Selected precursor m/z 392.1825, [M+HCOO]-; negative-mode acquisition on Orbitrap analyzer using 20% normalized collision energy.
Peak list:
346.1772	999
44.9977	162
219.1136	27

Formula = C18H25N3O4
Fragments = 346.1772 C18H24N3O4-
Neutral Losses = CH2O2 (formic acid from the adduct) to 346.1772
Rdbe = 8
Smiles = NC(=O)C1(O)CCN(C(=O)c2ccnc(OC3CCCCC3)c2)CC1
